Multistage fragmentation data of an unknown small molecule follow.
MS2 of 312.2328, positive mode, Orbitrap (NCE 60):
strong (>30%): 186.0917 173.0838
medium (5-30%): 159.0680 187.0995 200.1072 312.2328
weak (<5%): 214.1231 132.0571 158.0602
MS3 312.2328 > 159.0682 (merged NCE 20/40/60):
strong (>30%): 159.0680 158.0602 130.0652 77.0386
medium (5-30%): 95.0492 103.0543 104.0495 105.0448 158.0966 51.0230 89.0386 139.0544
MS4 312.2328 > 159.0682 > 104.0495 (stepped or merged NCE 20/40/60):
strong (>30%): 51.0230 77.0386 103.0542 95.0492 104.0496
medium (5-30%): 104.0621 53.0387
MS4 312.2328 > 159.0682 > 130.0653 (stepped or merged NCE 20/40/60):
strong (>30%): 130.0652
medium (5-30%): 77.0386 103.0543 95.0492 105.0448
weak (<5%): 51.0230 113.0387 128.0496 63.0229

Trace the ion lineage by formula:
C21H30NO+ -(C11H21)-> C10H9NO+ -(CHO)-> C9H8N+
- Ionization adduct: [M+H]+
- Molecular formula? C21H29NO
- Can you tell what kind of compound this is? Organoheterocyclic compounds > Quinolines and derivatives > Quinolones and derivatives
- Which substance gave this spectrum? (Z)-1-Methyl-2-(undec-6-enyl)quinolin-4(1H)-one
- Write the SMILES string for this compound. c12ccccc1c(=O)cc(CCCCCC=CCCCC)n2C
- Reported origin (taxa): Tetradium ruticarpum
